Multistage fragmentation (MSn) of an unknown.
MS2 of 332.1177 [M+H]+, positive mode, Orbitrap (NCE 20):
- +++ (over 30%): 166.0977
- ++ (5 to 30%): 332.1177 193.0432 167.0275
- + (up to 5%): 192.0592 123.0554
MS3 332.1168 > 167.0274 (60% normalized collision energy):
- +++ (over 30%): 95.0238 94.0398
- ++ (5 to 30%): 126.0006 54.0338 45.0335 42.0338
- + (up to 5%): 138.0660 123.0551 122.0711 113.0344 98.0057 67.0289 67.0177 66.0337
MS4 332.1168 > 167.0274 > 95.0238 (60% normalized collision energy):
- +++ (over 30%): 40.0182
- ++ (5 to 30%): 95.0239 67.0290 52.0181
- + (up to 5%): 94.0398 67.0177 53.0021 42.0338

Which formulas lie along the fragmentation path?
C15H18N5O2S+ -(C8H11N3O)-> C7H7N2OS+ -(C3H4S)-> C4H3N2O+
1. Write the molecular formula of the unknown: C15H17N5O2S
2. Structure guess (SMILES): c1cc2c(=O)n(CCNC(=O)c3ccnn3CC)c(C)nc2s1
